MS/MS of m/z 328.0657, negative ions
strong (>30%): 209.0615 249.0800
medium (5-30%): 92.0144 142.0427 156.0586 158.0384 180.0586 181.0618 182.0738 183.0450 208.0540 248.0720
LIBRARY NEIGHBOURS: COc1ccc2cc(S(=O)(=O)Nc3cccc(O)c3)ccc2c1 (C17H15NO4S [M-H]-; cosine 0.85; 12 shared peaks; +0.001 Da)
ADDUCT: [M-H]-
CANDIDATE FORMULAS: C14H16FNO5S (-1.0 ppm), C12H10F3N5O3 (-1.8 ppm), C17H15NO4S (+2.4 ppm), C18H8FN5O (+5.1 ppm), C7H16ClF4N5OS (+9.0 ppm); 75 CHNOPSFCl formulas within 10 ppm
FORMULA: C17H15NO4S
FRAGMENTS: 156.0586 C11H8O-, 142.0427 C10H6O-
NAME: N-(3-hydroxyphenyl)-4-methoxynaphthalene-1-sulfonamide
SMILES: COc1ccc(S(=O)(=O)Nc2cccc(O)c2)c2ccccc12
INSTRUMENT: Bruker timsTOF Pro 2
COLLISION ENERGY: 40 eV
CCS: 175.7
